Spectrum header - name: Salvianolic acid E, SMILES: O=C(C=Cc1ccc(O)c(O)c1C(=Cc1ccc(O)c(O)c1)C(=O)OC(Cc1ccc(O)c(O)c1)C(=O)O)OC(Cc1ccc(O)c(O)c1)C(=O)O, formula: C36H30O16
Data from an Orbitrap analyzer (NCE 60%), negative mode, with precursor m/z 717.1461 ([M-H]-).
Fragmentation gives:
-----
mz: 72.9924 | y: 9 | id: C2HO3-
mz: 109.0288 | y: 92 | id: C6H5O2-
mz: 135.0444 | y: 24 | id: C8H7O2-
mz: 179.0337 | y: 9 | id: C9H7O4-
mz: 185.0234 | y: 82 | id: C11H5O3-
mz: 186.0311 | y: 23 | id: C11H6O3-
mz: 221.0596 | y: 10 | id: C15H9O2-
mz: 225.0546 | y: 9 | id: C14H9O3-
mz: 249.0547 | y: 46 | id: C16H9O3-
mz: 251.0337 | y: 18 | id: C15H7O4-
mz: 265.0494 | y: 22 | id: C16H9O4-
mz: 267.0650 | y: 20 | id: C16H11O4-
mz: 277.0496 | y: 55 | id: C17H9O4-
mz: 279.0287 | y: 57
mz: 280.0365 | y: 26
mz: 293.0444 | y: 56 | id: C17H9O5-
mz: 295.0601 | y: 61 | id: C17H11O5-
mz: 303.0289 | y: 12 | id: C18H7O5-
mz: 321.0393 | y: 100 | id: C18H9O6-
mz: 339.0501 | y: 11 | id: C18H11O7-
-----
